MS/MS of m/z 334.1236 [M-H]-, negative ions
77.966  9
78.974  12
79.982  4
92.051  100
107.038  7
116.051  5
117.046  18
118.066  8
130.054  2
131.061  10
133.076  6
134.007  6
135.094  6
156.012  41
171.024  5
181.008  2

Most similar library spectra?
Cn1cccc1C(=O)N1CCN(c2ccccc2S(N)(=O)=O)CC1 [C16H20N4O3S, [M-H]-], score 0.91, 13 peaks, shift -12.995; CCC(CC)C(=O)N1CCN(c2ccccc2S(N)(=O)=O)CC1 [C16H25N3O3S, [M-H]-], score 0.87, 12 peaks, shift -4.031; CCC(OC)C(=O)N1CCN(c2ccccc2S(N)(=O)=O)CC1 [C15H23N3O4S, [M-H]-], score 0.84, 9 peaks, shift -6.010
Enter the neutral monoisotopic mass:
335.1304
Give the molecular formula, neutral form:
C16H21N3O3S
Precursor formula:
C16H20N3O3S-
Canonical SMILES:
NS(=O)(=O)c1ccccc1N1CCN(C(=O)C2CC=CC2)CC1
Compound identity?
2-[4-(cyclopent-3-ene-1-carbonyl)piperazin-1-yl]benzene-1-sulfonamide
MS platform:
Bruker timsTOF Pro 2
CE:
60 eV
Collision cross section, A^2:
180.5
